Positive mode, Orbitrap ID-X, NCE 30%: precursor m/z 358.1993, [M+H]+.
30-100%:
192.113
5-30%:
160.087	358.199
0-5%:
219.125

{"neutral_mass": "357.1913", "formula": "C17H23N7O2", "precursor_ion": "C17H24N7O2+", "fragments": "192.113 C10H14N3O+, 160.087 C9H10N3+", "rdbe": "10", "smiles": "C1(Cn2cc(C(=O)NCC3CC(OC)CN3c3ccncn3)nn2)CC1"}
